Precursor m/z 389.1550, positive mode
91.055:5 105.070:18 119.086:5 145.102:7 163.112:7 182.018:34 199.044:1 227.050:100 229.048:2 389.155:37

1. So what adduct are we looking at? [M+H]+
2. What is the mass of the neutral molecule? 388.1466
3. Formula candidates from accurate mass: C20H22ClFN4O (+2.9 ppm), C11H26FN6O4PS (+5.0 ppm), C22H25FO3S (-8.0 ppm), C15H25N4O6P (-8.9 ppm); 124 CHNOPSFCl formulas within 10 ppm
4. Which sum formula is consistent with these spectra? C20H22ClFN4O
5. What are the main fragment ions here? 227.050 C9H9ClFN4+, 163.112 C11H15O+
6. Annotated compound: 3-({[1-(3-chloro-4-fluorophenyl)-1H-1,2,3-triazol-4-yl]methyl}amino)-2,2-dimethyl-3-phenylpropan-1-ol
7. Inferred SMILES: CC(C)(CO)C(NCc1cn(-c2ccc(F)c(Cl)c2)nn1)c1ccccc1
8. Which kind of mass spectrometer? Bruker timsTOF Pro 2
9. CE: 20 eV
10. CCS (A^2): 198.3
